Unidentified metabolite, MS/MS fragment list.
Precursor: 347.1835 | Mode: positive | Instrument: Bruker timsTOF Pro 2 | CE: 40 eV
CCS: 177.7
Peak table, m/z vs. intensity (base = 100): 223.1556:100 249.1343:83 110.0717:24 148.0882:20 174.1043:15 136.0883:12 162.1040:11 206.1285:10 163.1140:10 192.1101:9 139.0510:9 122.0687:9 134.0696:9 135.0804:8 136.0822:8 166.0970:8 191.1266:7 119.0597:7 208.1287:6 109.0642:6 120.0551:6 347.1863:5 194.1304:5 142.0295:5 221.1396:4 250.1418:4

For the [M+H]+ case the neutral comes to 347.1835 - 1.0073 = 346.1762 Da.
Entry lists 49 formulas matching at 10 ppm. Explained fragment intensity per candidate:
C16H22N6O3 +2.6 ppm, 98%
C11H23ClN10O +5.0 ppm, 94%
C10H23N10O2P +5.5 ppm, 99%
C11H20F2N10O -7.9 ppm, 90%
Candidate C16H22N6O3 preferred (+2.6 ppm, RDBE 9); candidates such as C10H23N10O2P achieve the same coverage only with more heteroatom kinds.
Peak-by-peak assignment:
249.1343 C12H17N4O2+, loss of C4H6N2O
223.1556 C11H19N4O+, loss of C5H4N2O2
174.1043 C10H12N3+, loss of C6H11N3O3
148.0882 C8H10N3+, loss of C8H13N3O3
110.0717 C5H8N3+, loss of C11H15N3O3
Bond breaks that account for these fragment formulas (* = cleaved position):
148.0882 *C1CC(*)N(c2ccncn2)C1
110.0717 *CN(*)c1ccncn1
Annotated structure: 5-methoxy-N-{[(2R,4R)-4-methoxy-1-(pyrimidin-4-yl)pyrrolidin-2-yl]methyl}-1-methyl-1H-pyrazole-4-carboxamide (C16H22N6O3), COc1c(C(=O)NCC2CC(OC)CN2c2ccncn2)cnn1C
